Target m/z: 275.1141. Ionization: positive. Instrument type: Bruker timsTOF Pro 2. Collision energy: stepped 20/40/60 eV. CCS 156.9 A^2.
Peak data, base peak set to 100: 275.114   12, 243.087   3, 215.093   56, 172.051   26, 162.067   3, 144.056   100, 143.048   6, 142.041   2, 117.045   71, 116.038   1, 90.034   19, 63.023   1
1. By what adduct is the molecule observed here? [M+H]+
2. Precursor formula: C13H15N4O3+
3. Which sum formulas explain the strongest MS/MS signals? 215.093 C11H11N4O+, 172.051 C9H6N3O+, 144.056 C8H6N3+, 117.045 C7H5N2+, 90.034 C6H4N+
4. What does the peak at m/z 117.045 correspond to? C7H5N2+
5. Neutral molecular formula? C13H14N4O3
6. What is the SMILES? COC(=O)CN(C)C(=O)c1cccc(-n2cccn2)n1
7. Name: methyl 2-{N-methyl-1-[6-(1H-pyrazol-1-yl)pyridin-2-yl]formamido}acetate
